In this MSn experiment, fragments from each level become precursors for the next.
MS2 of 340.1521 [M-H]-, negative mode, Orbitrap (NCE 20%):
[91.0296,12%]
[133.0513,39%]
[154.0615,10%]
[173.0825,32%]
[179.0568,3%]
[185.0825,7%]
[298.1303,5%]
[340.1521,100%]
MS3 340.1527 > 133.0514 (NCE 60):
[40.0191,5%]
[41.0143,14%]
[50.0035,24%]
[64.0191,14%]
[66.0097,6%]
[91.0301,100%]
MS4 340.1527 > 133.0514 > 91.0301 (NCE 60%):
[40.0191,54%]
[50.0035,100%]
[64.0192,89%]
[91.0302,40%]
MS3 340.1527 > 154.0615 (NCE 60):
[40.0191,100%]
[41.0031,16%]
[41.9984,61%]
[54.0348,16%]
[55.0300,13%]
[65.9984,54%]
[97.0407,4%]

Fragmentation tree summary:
C16H18N7O2- -(C10H13N3O2)-> C6H5N4- -(CH2N2)-> C5H3N2-
C16H18N7O2- -(C10H10N4)-> C6H8N3O2-
Formula	C16H19N7O2
Smiles	Cn1c(=O)cc(N2CCC(Nc3ncnn4cccc34)C2)n(C)c1=O
